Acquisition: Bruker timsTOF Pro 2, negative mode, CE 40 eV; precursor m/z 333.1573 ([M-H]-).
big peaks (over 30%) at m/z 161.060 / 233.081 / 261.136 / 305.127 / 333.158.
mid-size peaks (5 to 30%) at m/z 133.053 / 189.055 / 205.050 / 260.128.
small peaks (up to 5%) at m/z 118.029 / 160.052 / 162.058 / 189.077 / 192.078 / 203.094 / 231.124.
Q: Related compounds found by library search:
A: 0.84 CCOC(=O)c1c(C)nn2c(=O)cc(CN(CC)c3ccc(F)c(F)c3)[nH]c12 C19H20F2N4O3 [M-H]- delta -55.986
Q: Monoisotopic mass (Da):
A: 334.1641
Q: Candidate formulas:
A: C16H22N4O4 (+1.4 ppm), C14H27N2O5P (-3.5 ppm), C14H21F3N4O2 (+8.7 ppm); 33 CHNOPSFCl formulas within 10 ppm
Q: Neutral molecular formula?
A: C16H22N4O4
Q: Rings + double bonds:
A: 8
Q: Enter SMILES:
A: CCOC(=O)c1c(C)nn2c(=O)cc(CN3CCOCC3C)[nH]c12
